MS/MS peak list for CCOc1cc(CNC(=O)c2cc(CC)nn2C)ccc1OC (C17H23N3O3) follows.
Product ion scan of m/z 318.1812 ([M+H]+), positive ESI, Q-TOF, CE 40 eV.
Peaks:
```
137.060; 999 (C8H9O2+)
165.092; 942 (C10H13O2+)
111.092; 139 (C6H11N2+)
122.037; 127 (C5H4N3O+)
154.098; 81 (C7H12N3O+)
83.061; 65 (C4H7N2+)
135.045; 53 (C8H7O2+)
94.042; 46
```
